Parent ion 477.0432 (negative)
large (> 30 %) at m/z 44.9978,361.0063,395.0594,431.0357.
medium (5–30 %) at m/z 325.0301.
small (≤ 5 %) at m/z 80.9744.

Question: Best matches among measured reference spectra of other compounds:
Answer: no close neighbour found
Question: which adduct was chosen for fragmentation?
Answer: [M+HCOO]-
Question: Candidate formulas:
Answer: C14H14ClF5N4O2S (+0.9 ppm), C10H16F4N2O10S (-2.7 ppm), C19H19ClF2O3S2 (+4.1 ppm); 179 CHNOPSFCl formulas within 5 ppm
Question: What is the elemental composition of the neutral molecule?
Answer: C14H14ClF5N4O2S
Question: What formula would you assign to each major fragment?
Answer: 431.0357 C14H13ClF5N4O2S-, 395.0594 C14H12F5N4O2S-
Question: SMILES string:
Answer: COCc1nn2c(CN3CC(CC(F)(F)Cl)CC3=O)c(C(F)(F)F)nc2s1
Question: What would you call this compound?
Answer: Padsevonil
Question: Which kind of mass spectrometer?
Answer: Orbitrap ID-X
Question: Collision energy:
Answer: NCE 15%
